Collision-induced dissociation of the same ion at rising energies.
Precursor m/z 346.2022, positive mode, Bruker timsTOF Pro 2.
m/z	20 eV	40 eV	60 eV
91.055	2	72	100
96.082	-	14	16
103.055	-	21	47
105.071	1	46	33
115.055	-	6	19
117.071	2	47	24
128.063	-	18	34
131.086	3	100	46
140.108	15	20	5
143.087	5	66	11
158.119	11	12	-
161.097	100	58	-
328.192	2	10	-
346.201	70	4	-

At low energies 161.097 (C11H13O+) dominates the spectrum; 91.055 (C7H7+) does so at high energies.
1. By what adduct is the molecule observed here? [M+H]+
2. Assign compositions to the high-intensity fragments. 161.097 C11H13O+, 158.119 C8H16NO2+, 143.087 C11H11+, 140.108 C8H14NO+, 131.086 C10H11+, 128.063 C10H8+, 117.071 C9H9+, 115.055 C9H7+
3. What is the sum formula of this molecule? C20H27NO4
4. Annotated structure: O=C(O)CCC1CCCN(C(=O)C2(c3ccccc3)CCOCC2)C1
5. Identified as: 3-[1-(4-phenyloxane-4-carbonyl)piperidin-3-yl]propanoic acid
